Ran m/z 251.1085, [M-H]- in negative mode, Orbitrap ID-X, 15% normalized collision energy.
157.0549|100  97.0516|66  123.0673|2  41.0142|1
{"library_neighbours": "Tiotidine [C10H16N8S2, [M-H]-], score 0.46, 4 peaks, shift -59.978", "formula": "C10H16N6S", "class": "Imidazoles", "smiles": "C(#N)NC(=NC)NCCSCc1nc[nH]c1C", "name": "cimetidine"}
